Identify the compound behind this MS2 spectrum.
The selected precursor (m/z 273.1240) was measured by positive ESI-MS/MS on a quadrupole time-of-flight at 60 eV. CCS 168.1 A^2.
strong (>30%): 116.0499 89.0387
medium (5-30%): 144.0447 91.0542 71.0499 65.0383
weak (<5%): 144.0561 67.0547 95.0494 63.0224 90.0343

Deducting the [M+H]+ adduct from the precursor gives 273.1240 - 1.0073 = 272.1167 Da.
Elemental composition C15H16N2O3 (+2.3 ppm, RDBE 9), picked from 27 formulas within 10 ppm.
Given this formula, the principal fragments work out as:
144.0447 C9H6NO+, loss of C6H11NO2
116.0499 C8H6N+, loss of C7H11NO3
91.0542 C7H7+, loss of C8H10N2O3; benzyl/tropylium
89.0387 C7H5+, loss of C8H12N2O3
71.0499 C4H7O+, loss of C11H10N2O2
Substructures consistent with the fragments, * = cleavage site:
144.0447 *C(=O)c1ccc(CC#N)cc1
116.0499 *c1ccc(CC#N)cc1
91.0542 *Cc1ccc(*)cc1
89.0387 *Cc1ccc(*)cc1
It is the C15H16N2O3 compound drawn as N#CCc1ccc(C(=O)NC(CC(=O)O)C2CC2)cc1.
